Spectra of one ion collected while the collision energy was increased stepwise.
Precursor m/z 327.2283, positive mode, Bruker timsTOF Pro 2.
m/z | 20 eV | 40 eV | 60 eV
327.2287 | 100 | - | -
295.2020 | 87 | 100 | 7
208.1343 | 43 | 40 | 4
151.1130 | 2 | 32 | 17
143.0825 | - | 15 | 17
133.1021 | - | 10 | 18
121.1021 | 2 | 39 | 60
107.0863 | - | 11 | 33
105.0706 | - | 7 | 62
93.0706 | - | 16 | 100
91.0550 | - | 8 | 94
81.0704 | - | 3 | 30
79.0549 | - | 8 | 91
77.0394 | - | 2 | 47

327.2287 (C17H31N2O4+) is most intense at low collision energy but is overtaken by 93.0706 (C7H9+) at high collision energy.
Adduct	[M+H]+
Fragments	295.2020 C16H27N2O3+; 208.1343 C12H18NO2+; 151.1130 C10H15O+; 143.0825 C6H11N2O2+; 133.1021 C10H13+; 121.1021 C9H13+; 107.0863 C8H11+; 105.0706 C8H9+
Formula	C17H30N2O4
Smiles	COCC(COC)NC(=O)N1CC2(CCOCC2)C2CCCC21
